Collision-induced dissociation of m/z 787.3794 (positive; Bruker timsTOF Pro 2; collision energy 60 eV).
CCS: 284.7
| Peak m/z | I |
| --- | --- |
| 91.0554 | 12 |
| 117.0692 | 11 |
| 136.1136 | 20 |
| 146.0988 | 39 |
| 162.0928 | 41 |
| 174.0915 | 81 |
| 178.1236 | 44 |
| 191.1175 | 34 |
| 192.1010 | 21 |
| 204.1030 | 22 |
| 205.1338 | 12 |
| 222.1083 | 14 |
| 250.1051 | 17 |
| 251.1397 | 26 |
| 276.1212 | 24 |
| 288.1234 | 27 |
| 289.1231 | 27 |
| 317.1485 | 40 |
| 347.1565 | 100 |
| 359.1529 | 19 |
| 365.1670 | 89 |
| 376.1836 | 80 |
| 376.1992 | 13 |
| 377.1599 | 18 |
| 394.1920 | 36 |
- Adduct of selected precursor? [2M+H]+
- What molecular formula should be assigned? C20H25F2N3O3
- Exercise: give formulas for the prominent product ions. 376.1836 C20H24F2N3O2+, 365.1670 C19H23F2N2O3+, 347.1565 C19H21F2N2O2+, 191.1175 C11H15N2O+, 174.0915 C11H12NO+
- RDB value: 9
- SMILES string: CC(=O)NCC12CC(C(=O)NCc3cc(F)cc(F)c3)(C1)C1(CCNCC1)O2
